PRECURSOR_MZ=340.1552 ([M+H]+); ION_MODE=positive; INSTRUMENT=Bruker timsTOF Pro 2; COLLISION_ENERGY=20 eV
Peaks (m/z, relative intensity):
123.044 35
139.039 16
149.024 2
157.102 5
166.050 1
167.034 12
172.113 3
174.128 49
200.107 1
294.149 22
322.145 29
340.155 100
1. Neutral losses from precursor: H2O (water) to 322.145
2. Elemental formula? C20H21NO4
3. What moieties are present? carboxylic acid; amide; benzene ring; furan
4. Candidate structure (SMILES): C(=O)(O)Cc1occ(C)c1C(=O)N1Cc2cccc3c2C(CCC3)C1
5. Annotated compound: 2-(3-{3-azatricyclo[7.3.1.0,5,13]trideca-1(13),9,11-triene-3-carbonyl}-4-methylfuran-2-yl)acetic acid
